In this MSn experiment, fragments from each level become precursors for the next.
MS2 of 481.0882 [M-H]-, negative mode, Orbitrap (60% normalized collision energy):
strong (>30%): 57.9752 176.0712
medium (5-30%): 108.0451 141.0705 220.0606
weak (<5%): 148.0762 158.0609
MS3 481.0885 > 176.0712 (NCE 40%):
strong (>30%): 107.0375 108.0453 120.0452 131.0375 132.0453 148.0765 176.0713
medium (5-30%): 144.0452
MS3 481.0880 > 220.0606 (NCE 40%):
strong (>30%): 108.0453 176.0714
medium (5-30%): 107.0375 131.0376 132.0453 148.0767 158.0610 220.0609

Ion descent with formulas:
C24H21N2O5S2- -(C14H11NO3S2)-> C10H10NO2-
C24H21N2O5S2- -(C13H11NOS2)-> C11H10NO4-
- Which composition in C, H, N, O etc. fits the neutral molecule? C24H22N2O5S2
- Suggested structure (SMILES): CC(=Cc1ccccc1)C=C1SC(=S)N(CCCC(=O)Nc2ccc(C(=O)O)c(O)c2)C1=O
